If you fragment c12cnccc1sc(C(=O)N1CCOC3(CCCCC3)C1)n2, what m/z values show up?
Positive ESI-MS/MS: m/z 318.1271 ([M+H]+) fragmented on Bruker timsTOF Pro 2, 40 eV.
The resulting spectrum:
(67.054, 3) "C5H7+"; (70.029, 14) "C3H4NO+"; (86.006, 3); (88.039, 13) "C3H6NO2+"; (93.070, 2) "C7H9+"; (95.086, 60) "C7H11+"; (100.039, 4) "C4H6NO2+"; (113.096, 35) "C7H13O+"; (137.017, 44) "C6H5N2S+"; (154.123, 10) "C9H16NO+"; (182.118, 8) "C10H16NO2+"; (318.128, 100) "C16H20N3O2S+"
